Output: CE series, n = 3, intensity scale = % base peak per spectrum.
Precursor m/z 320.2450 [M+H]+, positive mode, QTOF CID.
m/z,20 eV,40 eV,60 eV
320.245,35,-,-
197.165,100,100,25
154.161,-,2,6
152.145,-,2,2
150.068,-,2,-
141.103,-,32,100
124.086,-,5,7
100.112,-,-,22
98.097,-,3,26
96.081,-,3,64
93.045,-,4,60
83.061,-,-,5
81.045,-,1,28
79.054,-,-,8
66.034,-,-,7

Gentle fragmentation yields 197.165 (C11H21N2O+) as the main ion, while stronger fragmentation makes 141.103 (C7H13N2O+) the main ion.
FRAGMENTS	197.165 C11H21N2O+, 141.103 C7H13N2O+, 100.112 C6H14N+, 98.097 C6H12N+, 96.081 C6H10N+, 93.045 C5H5N2+, 81.045 C4H5N2+
FORMULA	C17H29N5O
SMILES	CC(C)CN1CCCC(CNC(=O)N(C)Cc2cnccn2)C1
